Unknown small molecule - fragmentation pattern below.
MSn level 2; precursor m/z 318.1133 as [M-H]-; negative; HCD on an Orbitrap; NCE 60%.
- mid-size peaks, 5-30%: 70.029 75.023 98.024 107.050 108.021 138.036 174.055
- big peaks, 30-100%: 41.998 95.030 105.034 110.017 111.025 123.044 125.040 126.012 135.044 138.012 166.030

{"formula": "C17H18FNO4", "smiles": "COc1ccc(C(=O)NCC2(O)CCCc3occc32)cc1F"}
